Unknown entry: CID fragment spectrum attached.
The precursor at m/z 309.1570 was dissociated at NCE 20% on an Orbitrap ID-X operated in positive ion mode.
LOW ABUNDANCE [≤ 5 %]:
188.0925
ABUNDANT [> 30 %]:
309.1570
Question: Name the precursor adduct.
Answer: [M+H]+
Question: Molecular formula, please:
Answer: C15H16N8
Question: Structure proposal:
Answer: c1cnc(N2CCN(c3cc(-n4ccnc4)ncn3)CC2)nc1
